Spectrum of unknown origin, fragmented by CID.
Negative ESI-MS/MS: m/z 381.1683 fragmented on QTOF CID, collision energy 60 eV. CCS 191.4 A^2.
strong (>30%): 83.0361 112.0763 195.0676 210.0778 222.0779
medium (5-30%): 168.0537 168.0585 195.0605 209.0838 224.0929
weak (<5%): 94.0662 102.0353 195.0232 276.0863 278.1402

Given [M+HCOO]-, one obtains M = 381.1683 - 44.9982 = 336.1701 Da.
41 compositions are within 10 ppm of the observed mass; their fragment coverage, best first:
C17H24N2O5 +4.7 ppm, 100%
C18H25FN2OS +8.7 ppm, 100%
C18H20N6O +0.7 ppm, 97%
Both C18H20N6O and C17H24N2O5 annotate the same product ions, yet the formula is C18H20N6O (+0.7 ppm, RDBE 12).
Top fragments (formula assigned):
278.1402 C16H16N5-, loss of C3H5NO3
276.0863 C15H10N5O-, loss of C4H11NO2
224.0929 C12H10N5-, loss of C7H11NO3
222.0779 C12H8N5-, loss of C7H13NO3
210.0778 C11H8N5-, loss of C8H13NO3
209.0838 C12H9N4-, loss of C7H12N2O3
195.0676 C11H7N4-, loss of C8H14N2O3
112.0763 C6H10NO-, loss of C13H11N5O2
94.0662 C6H8N-, loss of C13H13N5O3
Observed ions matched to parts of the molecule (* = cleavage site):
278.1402 *C1(C)CCN(c2cc(-c3ccccc3)nc3ncnn23)C1
210.0778 *N(*)c1cc(-c2ccccc2)nc2ncnn12
195.0676 *c1cc(-c2ccccc2)nc2ncnn12
Conclusion: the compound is CNC(=O)C1(C)CCN(c2cc(-c3ccccc3)nc3ncnn23)C1, formula C18H20N6O.
